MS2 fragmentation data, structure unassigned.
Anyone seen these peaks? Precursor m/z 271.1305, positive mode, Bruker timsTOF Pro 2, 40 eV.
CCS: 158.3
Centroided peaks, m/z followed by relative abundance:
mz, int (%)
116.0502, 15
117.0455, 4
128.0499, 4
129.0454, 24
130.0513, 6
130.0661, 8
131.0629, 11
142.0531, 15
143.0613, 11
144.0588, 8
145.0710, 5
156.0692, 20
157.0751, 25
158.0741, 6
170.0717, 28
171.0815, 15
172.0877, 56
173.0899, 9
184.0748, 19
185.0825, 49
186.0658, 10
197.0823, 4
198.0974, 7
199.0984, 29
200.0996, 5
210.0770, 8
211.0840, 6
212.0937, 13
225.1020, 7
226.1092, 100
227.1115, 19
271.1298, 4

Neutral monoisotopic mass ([M+H]+): 271.1305 - 1.0073 = 270.1232 Da
Within 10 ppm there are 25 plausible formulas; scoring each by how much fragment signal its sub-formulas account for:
C13H14N6O +1.2 ppm, 82%
C9H19FN2O6 +1.9 ppm, 50%
C8H14F4N6 +6.0 ppm, 43%
C12H18N2O5 +6.1 ppm, 49%
C10H20F2N2O2S +6.9 ppm, 52%
C13H14N6O accounts for the largest share of fragment intensity and is selected (+1.2 ppm, RDBE 10).
Major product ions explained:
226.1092 C12H12N5+, loss of formamide (or NH3 + CO) (CH3NO)
225.1020 C12H11N5+, loss of CH4NO
212.0937 C11H10N5+, loss of C2H5NO
210.0770 C11H8N5+, loss of C2H7NO
197.0823 C11H9N4+, loss of C2H6N2O
185.0825 C10H9N4+, loss of C3H6N2O
Observed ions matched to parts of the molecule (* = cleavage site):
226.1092 *CN(C)c1nn2c(C)nnc2c2ccccc12
225.1020 *CN(C)c1nn2c(C)nnc2c2ccccc12
212.0937 *N(C)c1nn2c(C)nnc2c2ccccc12
210.0770 *N(C)c1nn2c(C)nnc2c2ccccc12
Solution: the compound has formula C13H14N6O and SMILES Cc1nnc2c3ccccc3c(N(C)CC(N)=O)nn12.
